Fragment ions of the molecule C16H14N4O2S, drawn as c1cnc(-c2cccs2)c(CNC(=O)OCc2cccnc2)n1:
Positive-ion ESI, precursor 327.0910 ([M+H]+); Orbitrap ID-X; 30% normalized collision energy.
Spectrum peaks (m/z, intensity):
#Product m/z|Relative
65.0385|2
92.0493|100
94.0650|4
110.0599|2
175.0324|11
190.0433|3
266.0745|15
